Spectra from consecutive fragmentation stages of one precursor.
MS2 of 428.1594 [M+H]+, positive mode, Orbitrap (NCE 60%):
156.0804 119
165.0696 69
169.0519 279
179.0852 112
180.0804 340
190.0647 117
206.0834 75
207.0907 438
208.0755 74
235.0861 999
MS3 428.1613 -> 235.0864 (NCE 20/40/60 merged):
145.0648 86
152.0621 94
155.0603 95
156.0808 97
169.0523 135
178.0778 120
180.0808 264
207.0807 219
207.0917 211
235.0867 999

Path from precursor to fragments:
C25H22N3O4+ -(C10H11NO3)-> C15H11N2O+
Give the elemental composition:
C25H21N3O4
2D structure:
O=C(Cn1nc(-c2ccc3ccccc3c2)ccc1=O)NC(Cc1ccccc1)C(=O)O
